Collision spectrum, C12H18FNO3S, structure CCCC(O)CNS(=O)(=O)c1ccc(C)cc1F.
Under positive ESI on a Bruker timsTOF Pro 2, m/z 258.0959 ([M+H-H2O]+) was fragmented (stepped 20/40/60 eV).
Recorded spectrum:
258.096 12 C12H17FNO2S+
202.034 29 C8H9FNO2S+
190.034 10 C7H9FNO2S+
173.007 100 C7H6FO2S+
125.040 28
109.045 81 C7H6F+
83.030 49
70.066 9 C4H8N+
